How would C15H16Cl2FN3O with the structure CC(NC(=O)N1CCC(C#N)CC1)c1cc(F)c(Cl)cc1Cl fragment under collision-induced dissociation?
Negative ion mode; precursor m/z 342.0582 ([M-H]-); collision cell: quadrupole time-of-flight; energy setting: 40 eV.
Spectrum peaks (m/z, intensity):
107.062/14, 109.077/33, 162.953/34, 178.099/17, 195.998/55, 216.952/100, 231.970/3, 231.975/11
